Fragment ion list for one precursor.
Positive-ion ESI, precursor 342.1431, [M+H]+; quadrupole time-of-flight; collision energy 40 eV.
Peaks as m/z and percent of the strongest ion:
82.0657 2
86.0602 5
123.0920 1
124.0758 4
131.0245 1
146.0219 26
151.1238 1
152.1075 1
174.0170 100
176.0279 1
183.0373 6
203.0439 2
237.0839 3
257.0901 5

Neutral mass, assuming [M+H]+: 342.1431 - 1.0073 = 341.1358 Da.
Candidates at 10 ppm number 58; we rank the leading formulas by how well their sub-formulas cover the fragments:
C11H16FN9O3 -0.6 ppm, 100%
C16H18F3N3O2 +2.1 ppm, 100%
C13H20ClN7O2 -2.6 ppm, 100%
C14H23N5OS2 +4.2 ppm, 100%
C14H15N9O2 +2.8 ppm, 99%
The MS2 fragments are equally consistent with C16H18F3N3O2 and with C11H16FN9O3; C16H18F3N3O2 is the formula (+2.1 ppm, RDBE 8).
Main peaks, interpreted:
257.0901 C12H12F3N2O+, loss of C4H7NO
174.0170 C7H3F3NO+, loss of C9H16N2O
146.0219 C6H3F3N+, loss of C10H16N2O2
124.0758 C7H10NO+, loss of C9H9F3N2O
86.0602 C4H8NO+, loss of C12H11F3N2O
Result: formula C16H18F3N3O2, SMILES O=C(c1cnccc1C(F)(F)F)N1CCC(N2CCCC2=O)CC1
